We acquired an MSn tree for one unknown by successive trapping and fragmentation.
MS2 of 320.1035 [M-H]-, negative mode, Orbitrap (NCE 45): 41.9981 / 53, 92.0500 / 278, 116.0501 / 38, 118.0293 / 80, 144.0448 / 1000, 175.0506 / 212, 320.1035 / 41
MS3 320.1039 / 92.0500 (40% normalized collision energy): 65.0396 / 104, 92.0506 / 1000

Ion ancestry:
C18H14N3O3-, minus C12H8N2O3 gives C6H6N-
{"formula": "C18H15N3O3", "smiles": "c1cccc2cc(C(=O)Nc3cccc(C(=O)NC)c3)c(=O)[nH]c12"}
